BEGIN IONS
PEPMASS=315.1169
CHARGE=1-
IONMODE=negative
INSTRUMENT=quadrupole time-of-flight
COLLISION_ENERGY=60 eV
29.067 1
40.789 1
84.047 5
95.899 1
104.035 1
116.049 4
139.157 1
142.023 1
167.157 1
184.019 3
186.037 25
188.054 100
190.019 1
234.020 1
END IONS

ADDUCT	[M-H]-
FORMULA	C17H20N2O2S
RDBE	9
SMILES	CNC(=O)CCCC(=O)Nc1cccc(-c2sccc2C)c1
